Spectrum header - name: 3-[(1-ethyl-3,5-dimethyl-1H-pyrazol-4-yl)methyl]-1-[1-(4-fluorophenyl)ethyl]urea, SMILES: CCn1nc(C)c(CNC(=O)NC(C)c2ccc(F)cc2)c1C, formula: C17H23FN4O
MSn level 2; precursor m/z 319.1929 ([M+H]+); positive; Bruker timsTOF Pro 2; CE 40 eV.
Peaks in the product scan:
| m/z | rel. int. |
|---|---|
| 97.076 | 7 |
| 109.076 | 53 |
| 123.061 | 5 |
| 123.092 | 2 |
| 125.108 | 25 |
| 137.108 | 100 |
| 152.083 | 6 |
| 180.114 | 56 |
Ion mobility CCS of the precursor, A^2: 175.2
